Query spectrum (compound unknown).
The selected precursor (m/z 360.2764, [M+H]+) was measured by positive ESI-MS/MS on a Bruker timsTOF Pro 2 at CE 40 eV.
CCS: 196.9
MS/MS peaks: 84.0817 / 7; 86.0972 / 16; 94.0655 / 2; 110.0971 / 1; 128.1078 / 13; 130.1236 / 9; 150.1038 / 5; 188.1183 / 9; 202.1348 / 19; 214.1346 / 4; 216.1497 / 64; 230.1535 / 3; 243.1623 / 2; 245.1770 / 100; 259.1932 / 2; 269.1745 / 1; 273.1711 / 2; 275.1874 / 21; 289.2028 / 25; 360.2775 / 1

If [M+H]+ is correct, the neutral compound is 360.2764 - 1.0073 = 359.2691 Da.
There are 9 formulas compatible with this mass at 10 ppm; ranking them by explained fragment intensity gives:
C20H33N5O +1.7 ppm, 100%
C18H38N3O2P -2.9 ppm, 67%
C19H38ClN3O -3.4 ppm, 67%
C19H37NO5 +5.4 ppm, 64%
C20H38FNOS +9.2 ppm, 34%
In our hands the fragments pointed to C20H33N5O: +1.7 ppm, RDBE 7.
Here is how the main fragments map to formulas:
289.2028 C16H25N4O+, loss of pyrrolidine (C4H9N)
275.1874 C15H23N4O+, loss of C5H11N
245.1770 C14H21N4+, loss of C6H13NO
216.1497 C13H18N3+, loss of C7H16N2O
202.1348 C12H16N3+, loss of C8H18N2O
Annotation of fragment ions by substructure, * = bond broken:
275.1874 *C(O)CN1CCC(c2nccc(N3CCCC3)n2)CC1
245.1770 *CN1CCC(c2nccc(N3CCCC3)n2)CC1
216.1497 *CCC(CC*)c1nccc(N2CCCC2)n1
Formula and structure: C20H33N5O; CN(CC(O)CN1CCC(c2nccc(N3CCCC3)n2)CC1)C1CC1
